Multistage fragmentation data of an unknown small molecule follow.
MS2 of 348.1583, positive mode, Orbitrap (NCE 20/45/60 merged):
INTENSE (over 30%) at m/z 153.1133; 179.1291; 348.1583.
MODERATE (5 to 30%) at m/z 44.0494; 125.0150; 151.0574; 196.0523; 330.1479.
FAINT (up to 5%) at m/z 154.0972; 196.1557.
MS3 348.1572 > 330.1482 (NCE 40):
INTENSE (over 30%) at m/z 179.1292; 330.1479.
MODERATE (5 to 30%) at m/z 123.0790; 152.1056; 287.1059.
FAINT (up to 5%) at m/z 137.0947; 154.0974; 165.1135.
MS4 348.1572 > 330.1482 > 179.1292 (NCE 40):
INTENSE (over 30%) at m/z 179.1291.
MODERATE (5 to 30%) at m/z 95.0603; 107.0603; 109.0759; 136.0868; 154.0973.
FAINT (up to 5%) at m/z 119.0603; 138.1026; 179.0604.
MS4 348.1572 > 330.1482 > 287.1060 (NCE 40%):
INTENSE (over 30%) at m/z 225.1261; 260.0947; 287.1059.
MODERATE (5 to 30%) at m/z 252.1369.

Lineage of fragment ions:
C17H23ClN5O+ -(H2O)-> C17H21ClN5+ -(C8H6ClN)-> C9H15N4+
C17H23ClN5O+ -(H2O)-> C17H21ClN5+ -(C2H5N)-> C15H16ClN4+
Question: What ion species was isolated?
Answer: [M+H]+
Question: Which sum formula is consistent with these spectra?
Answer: C17H22ClN5O
Question: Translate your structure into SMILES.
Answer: Cc1cc(N(C)C)nc(NCCNC(=O)Cc2ccc(Cl)cc2)n1
